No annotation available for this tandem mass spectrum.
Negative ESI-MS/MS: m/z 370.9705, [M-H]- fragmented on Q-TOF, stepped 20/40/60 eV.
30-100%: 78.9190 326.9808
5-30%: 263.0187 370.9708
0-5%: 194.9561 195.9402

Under [M-H]-, neutral M equals 370.9705 + 1.0073 = 371.9778 Da.
Elemental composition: C13H13BrN2O4S, -0.4 ppm, RDBE 8.
My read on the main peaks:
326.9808 C12H12BrN2O2S-, loss of carbon dioxide (CO2)
78.9190 Br-, loss of C13H12N2O4S; bromide
Assign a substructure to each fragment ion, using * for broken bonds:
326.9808 *C1CCCN(S(=O)(=O)c2ccc(C#N)c(Br)c2)C1
Output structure N#Cc1ccc(S(=O)(=O)N2CCCC(C(=O)O)C2)cc1Br, formula C13H13BrN2O4S.
